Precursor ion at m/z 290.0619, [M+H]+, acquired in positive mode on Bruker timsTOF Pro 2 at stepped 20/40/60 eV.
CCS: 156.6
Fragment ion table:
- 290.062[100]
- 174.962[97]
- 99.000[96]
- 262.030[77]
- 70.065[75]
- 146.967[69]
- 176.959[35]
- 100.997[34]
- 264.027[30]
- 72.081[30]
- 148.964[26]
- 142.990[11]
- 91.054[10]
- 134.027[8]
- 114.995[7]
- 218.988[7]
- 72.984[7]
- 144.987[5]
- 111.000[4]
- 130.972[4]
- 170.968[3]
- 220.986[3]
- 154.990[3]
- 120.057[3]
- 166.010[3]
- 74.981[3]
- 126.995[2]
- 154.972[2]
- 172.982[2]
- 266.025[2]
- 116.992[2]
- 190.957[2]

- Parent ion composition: C12H17ClNO3S+
- Peak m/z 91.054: C7H7+
- Which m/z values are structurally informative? 70.065 = pyrrolinium (proline/pyrrolidine immonium)
- Determine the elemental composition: C12H16ClNO3S
- In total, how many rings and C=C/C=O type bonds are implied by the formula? 5
- Substructure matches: sulfonamide; benzene ring; pyrrolidine; aryl chloride
- Molecular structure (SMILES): CCOc1ccc(Cl)cc1S(=O)(=O)N1CCCC1
